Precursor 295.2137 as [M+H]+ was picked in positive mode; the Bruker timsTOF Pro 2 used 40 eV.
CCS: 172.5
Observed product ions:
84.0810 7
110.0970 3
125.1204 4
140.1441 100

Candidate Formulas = C15H26N4O2 (+2.9 ppm), C10H27ClN8 (+5.8 ppm), C8H23FN10O (+8.1 ppm); 10 CHNOPSFCl formulas within 10 ppm
Formula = C15H26N4O2
Precursor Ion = C15H27N4O2+
Rdbe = 5
Groups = amide, tertiary amine, piperidine
Name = 3-methyl-N-[1-(3-methyl-1,2,4-oxadiazol-5-yl)ethyl]-2-(piperidin-1-yl)butanamide
Smiles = Cc1noc(C(C)NC(=O)C(C(C)C)N2CCCCC2)n1
